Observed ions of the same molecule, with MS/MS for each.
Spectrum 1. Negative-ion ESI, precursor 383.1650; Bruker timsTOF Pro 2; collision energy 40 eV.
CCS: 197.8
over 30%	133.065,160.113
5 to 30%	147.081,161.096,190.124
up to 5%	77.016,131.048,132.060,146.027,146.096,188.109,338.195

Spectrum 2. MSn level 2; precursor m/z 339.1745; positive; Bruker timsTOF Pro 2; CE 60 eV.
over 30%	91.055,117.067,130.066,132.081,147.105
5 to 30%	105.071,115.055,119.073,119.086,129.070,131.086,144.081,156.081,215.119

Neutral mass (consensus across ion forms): 338.1668 from 383.1650 as [M+HCOO]-; 338.1672 from 339.1745 as [M+H]+
Which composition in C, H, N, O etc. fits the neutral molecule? C17H26N2O3S. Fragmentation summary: from the [M+H]+ precursor, 147.105 C10H13N+, 132.081 C9H10N+, 130.066 C9H8N+, 117.067 C4H9N2O2+, 91.055 C7H7+. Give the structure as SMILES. CCc1ccc(C2CN(C(=O)NC(C)CS(C)=O)CCO2)cc1.
